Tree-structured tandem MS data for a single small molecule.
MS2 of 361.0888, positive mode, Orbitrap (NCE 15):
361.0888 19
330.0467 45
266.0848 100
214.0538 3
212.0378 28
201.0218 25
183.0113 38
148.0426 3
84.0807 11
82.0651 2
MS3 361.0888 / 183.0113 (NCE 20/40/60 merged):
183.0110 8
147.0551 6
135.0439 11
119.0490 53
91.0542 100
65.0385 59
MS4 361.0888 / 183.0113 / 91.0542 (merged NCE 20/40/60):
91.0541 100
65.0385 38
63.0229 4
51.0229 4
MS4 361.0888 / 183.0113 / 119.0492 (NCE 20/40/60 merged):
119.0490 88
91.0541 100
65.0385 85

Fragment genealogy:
C14H21N2O5S2+, minus C6H14N2O2S gives C8H7O3S+, minus CO3S gives C7H7+
C14H21N2O5S2+, minus C6H14N2O2S gives C8H7O3S+, minus O2S gives C8H7O+
Adduct: [M+H]+
Formula: C14H20N2O5S2
Smiles: CNS(=O)(=O)C1CCN(S(=O)(=O)c2cccc3c2OCC3)CC1
